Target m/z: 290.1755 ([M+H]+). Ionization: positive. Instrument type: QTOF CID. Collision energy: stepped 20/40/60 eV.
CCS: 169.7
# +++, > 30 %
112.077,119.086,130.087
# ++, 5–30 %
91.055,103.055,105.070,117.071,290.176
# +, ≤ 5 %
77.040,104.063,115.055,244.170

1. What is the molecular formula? C17H23NO3
2. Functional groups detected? carboxylic acid; amide; benzene ring
3. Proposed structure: Cc1ccccc1C(C)CC(=O)NC1CCC(C(=O)O)C1
